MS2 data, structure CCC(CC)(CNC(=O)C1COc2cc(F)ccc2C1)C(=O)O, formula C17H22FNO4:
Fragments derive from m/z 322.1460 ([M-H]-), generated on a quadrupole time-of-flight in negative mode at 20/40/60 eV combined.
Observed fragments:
above 30% of base peak: 151.057 / 322.146 | 5-30%: 144.103 / 164.051 / 194.062 | below 5%: 124.033 / 176.051
CCS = 179.5
